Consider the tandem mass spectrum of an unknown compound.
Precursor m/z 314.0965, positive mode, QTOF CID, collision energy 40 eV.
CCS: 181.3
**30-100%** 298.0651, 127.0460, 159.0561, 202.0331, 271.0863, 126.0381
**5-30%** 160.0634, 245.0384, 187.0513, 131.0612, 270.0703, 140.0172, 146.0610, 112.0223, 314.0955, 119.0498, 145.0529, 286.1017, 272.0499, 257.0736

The [M+H]+ assignment implies a neutral mass of 314.0965 - 1.0073 = 313.0892 Da.
The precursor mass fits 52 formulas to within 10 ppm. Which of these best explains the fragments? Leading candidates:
C16H15N3O2S +2.3 ppm, 94%
C11H16ClN7S +5.1 ppm, 92%
C9H12FN9OS +7.2 ppm, 94%
Coverage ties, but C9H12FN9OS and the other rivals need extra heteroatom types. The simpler C16H15N3O2S is right (+2.3 ppm; RDBE 11).
Product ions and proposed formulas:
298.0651 C15H12N3O2S+, loss of CH4
160.0634 C9H8N2O+, loss of C7H8NOS
159.0561 C9H7N2O+, loss of C7H9NOS
127.0460 C6H9NS+, loss of C10H7N2O2
126.0381 C6H8NS+, loss of C10H8N2O2
Candidate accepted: CC(C)c1ncc(-c2nc(-c3ccc4c(c3)CCO4)no2)s1, C16H15N3O2S.
